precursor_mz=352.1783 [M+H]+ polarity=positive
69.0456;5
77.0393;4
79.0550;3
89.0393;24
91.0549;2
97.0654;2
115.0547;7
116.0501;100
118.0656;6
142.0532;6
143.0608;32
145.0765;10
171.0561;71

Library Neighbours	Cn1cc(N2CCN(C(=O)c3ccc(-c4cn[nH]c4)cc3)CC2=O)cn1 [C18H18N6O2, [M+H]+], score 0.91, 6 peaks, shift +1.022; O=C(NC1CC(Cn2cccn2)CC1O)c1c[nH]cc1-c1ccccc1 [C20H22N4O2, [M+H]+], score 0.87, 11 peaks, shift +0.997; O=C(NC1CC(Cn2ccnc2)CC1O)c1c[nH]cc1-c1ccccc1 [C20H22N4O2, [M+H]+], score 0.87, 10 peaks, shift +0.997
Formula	C19H21N5O2
Precursor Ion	C19H22N5O2+
Diagnostic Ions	77.0393 = phenyl
Smiles	O=C(NC1CC(Cn2ccnc2)CC1O)c1ccc(-c2cn[nH]c2)cc1
Instrument	Bruker timsTOF Pro 2
Collision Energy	60 eV
Ccs	196.8
